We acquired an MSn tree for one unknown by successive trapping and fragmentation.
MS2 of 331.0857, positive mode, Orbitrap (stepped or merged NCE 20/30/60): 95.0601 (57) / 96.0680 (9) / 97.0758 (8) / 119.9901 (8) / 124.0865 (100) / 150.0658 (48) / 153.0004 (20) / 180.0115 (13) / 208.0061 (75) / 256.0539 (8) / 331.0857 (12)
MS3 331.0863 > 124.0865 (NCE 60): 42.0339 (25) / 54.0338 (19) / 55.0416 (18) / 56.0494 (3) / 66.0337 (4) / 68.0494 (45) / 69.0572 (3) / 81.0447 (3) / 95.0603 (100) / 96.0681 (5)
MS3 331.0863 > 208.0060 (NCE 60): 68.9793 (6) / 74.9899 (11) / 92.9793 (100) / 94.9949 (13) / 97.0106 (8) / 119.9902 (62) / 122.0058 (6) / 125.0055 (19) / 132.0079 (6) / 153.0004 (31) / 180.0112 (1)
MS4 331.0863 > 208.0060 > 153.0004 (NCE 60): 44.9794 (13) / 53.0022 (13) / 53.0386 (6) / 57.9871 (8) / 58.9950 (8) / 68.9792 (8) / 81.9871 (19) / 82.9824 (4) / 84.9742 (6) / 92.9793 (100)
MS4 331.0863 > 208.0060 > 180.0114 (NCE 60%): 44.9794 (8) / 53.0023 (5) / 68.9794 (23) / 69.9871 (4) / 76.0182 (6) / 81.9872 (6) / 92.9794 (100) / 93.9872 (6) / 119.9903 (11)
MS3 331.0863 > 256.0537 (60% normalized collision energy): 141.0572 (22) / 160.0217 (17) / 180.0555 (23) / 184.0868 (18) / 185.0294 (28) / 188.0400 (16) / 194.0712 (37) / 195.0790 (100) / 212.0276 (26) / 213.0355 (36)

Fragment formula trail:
C15H15N4O3S+ -(C9H5NO3S)-> C6H10N3+
C15H15N4O3S+ -(C6H9N3)-> C9H6NO3S+ -(C2HNO)-> C7H5O2S+
C15H15N4O3S+ -(C6H9N3)-> C9H6NO3S+ -(CO)-> C8H6NO2S+
C15H15N4O3S+ -(C2H5NO2)-> C13H10N3OS+
What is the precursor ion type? [M+H]+. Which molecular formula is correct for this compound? C15H14N4O3S. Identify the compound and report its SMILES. COC(=O)c1cc2[nH]c(C(=O)N3Cc4cnn(C)c4C3)cc2s1.
